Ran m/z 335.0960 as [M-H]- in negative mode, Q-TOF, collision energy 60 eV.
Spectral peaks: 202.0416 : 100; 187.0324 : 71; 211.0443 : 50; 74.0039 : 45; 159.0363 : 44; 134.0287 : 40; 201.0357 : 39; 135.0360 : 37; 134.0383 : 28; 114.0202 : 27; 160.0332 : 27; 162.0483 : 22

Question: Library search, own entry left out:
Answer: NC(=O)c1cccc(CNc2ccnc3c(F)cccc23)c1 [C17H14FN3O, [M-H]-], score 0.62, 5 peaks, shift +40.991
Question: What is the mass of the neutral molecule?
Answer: 336.1034
Question: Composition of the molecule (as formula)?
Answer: C15H14F2N4O3
Question: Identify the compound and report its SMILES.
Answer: O=C(O)c1cn[nH]c1C1CCCCN1C(=O)c1ncc(F)cc1F
